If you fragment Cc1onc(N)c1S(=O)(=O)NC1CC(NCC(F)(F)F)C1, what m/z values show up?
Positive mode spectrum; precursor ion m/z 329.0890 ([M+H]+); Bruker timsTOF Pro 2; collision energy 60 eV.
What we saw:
strong (>30%): 83.0108 [C2H2F3+] 110.0216 [C3H3F3N+]
medium (5-30%): 80.0501 152.0689 [C6H9F3N+]
weak (<5%): 68.0502 [C4H6N+] 112.0375 [C3H5F3N+] 161.0022 [C4H5N2O3S+]
